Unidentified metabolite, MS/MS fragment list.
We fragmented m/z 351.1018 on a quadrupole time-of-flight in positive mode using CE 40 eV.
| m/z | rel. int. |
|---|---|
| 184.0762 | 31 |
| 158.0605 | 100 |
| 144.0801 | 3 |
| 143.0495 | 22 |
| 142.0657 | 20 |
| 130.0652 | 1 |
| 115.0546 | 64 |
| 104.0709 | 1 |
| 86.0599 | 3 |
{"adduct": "[M+H]+", "neutral_mass": "350.0936", "precursor_ion": "C16H19N2O5S+", "formula": "C16H18N2O5S", "rdbe": "9", "groups": "carboxylic acid, amide, sulfonamide, benzene ring", "smiles": "CC(=O)Nc1ccc(S(=O)(=O)N(C)CCC(=O)O)c2ccccc12"}
